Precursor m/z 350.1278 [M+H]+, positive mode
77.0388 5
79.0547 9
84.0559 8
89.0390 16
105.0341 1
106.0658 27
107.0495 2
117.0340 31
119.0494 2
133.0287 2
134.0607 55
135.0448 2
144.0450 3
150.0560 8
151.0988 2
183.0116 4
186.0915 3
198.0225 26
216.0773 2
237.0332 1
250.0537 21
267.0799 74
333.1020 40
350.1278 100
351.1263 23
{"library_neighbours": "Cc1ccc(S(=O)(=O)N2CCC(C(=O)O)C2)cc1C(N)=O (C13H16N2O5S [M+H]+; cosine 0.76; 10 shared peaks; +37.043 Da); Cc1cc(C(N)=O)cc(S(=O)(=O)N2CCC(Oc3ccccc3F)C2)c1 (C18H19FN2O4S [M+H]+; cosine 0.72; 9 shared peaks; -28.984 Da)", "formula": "C15H19N5O3S", "fragments": "333.1020 C15H17N4O3S+, 267.0799 C12H15N2O3S+, 250.0537 C12H12NO3S+, 198.0225 C8H8NO3S+, 134.0607 C8H8NO+, 117.0340 C8H5O+, 106.0658 C7H8N+, 89.0390 C7H5+", "neutral_losses": "H3N (ammonia) to 333.1020", "diagnostic_ions": "77.0388 = phenyl", "smiles": "NC(=O)c1cc(S(=O)(=O)N2CCCC2c2nncn2C)ccc1C", "name": "2-methyl-5-{[2-(4-methyl-4H-1,2,4-triazol-3-yl)pyrrolidin-1-yl]sulfonyl}benzamide", "instrument": "Bruker timsTOF Pro 2", "collision_energy": "20/40/60 eV combined", "ccs": "171.9"}
